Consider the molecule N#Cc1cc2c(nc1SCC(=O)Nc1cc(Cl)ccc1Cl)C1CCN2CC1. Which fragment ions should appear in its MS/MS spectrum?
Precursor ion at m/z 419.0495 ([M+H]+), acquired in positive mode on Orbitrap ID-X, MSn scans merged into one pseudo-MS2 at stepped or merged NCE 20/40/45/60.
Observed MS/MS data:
strong (>30%): 142.0525 169.0633 188.0275 202.0431 204.0587 230.0381 419.0498
medium (5-30%): 115.0416 129.0446 130.0524 155.0476 158.0711 168.0556 170.0712 171.0789 189.0352 201.0353 217.0665 230.0744 258.0692
